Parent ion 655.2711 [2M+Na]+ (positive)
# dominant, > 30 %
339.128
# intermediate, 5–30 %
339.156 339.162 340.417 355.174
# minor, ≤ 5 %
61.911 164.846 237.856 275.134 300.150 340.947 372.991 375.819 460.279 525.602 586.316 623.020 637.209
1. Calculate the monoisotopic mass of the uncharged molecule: 316.1399
2. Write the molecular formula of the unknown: C15H19F3N2O2
3. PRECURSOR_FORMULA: C30H38F6N4NaO4+
4. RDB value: 6
5. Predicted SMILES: C1(C)CN(C(=O)COc2ccc(C(F)(F)F)cc2)CC(C)N1
6. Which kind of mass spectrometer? Bruker timsTOF Pro 2
7. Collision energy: 40 eV
8. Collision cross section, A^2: 250.1
